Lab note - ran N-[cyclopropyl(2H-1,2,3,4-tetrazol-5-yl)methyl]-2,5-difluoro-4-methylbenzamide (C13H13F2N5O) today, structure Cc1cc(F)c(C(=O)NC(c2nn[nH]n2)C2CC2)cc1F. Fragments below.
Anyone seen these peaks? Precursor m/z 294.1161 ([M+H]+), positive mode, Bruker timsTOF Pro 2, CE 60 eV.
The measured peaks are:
127.0360 100 C7H5F2+
155.0307 44 C8H5F2O+
101.0205 29
107.0299 21
78.0345 5
77.0206 3
77.0393 3
